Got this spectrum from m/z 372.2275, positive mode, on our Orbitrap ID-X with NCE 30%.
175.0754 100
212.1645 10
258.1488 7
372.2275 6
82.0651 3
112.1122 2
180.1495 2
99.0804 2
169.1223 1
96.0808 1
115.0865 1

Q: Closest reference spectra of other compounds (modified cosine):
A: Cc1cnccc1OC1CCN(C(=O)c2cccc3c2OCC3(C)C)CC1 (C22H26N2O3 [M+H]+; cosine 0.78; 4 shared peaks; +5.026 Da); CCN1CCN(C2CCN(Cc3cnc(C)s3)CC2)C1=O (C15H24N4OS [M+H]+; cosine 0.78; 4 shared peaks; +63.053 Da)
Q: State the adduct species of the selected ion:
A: [M+H]+
Q: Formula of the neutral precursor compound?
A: C21H29N3O3
Q: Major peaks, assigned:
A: 258.1488 C16H20NO2+, 175.0754 C11H11O2+, 82.0651 C5H8N+
Q: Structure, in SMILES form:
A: N1(CC)CCN(C2CCN(C(=O)c3cccc(C4CCOC4)c3)CC2)C1=O
